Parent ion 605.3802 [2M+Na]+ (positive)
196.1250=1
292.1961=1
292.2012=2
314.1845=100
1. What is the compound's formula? C16H25N3O2
2. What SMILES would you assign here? Cc1n[nH]c(C)c1C(C)C(=O)N1CCCC1C1CCCO1
3. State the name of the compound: 2-(3,5-dimethyl-1H-pyrazol-4-yl)-1-[2-(oxolan-2-yl)pyrrolidin-1-yl]propan-1-one
4. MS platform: Bruker timsTOF Pro 2
5. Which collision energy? 20/40/60 eV combined
6. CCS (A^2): 244.9
